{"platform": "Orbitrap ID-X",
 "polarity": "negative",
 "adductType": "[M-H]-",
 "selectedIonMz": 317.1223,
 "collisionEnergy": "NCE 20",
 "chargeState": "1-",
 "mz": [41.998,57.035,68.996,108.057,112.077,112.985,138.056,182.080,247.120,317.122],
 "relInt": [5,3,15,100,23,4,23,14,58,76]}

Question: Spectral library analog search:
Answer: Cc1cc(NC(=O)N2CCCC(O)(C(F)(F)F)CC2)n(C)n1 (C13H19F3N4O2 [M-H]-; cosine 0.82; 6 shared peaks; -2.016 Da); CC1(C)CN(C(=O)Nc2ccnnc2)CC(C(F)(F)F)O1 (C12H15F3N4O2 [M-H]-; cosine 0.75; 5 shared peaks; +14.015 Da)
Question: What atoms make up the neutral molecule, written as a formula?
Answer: C13H17F3N4O2
Question: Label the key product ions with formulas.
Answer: 247.120 C12H15N4O2-, 182.080 C7H11F3NO-, 138.056 C7H8NO2-, 112.077 C6H10NO-, 108.057 C5H6N3-, 68.996 CF3-, 57.035 C3H5O-, 41.998 CNO-
Question: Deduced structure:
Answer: Cc1nccc(NC(=O)N2CCCC(O)(C(F)(F)F)CC2)n1
